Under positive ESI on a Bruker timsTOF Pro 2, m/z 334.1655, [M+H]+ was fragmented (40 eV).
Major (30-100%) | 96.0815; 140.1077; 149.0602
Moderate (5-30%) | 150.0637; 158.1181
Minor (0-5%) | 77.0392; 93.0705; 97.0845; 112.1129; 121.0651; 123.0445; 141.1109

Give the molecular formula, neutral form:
C18H23NO5
Output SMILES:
O=C(O)CCC1CCCN(C(=O)Cc2ccc3c(c2)OCCO3)C1
Compound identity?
3-{1-[2-(2,3-dihydro-1,4-benzodioxin-6-yl)acetyl]piperidin-3-yl}propanoic acid
